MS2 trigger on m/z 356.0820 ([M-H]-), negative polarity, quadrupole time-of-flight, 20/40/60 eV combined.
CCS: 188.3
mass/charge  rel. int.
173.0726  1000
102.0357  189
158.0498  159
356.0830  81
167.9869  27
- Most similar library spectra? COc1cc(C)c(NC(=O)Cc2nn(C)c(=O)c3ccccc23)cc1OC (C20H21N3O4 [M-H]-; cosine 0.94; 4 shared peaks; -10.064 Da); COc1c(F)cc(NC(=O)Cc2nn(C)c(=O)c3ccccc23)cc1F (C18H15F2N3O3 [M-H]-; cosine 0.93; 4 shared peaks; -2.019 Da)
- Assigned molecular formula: C18H16ClN3O3
- What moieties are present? amide; methoxy; benzene ring; aryl chloride
- Any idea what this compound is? N-(3-chloro-4-methoxyphenyl)-2-(3-methyl-4-oxo-3,4-dihydrophthalazin-1-yl)acetamide
- Connectivity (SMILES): COc1ccc(NC(=O)Cc2nn(C)c(=O)c3ccccc23)cc1Cl
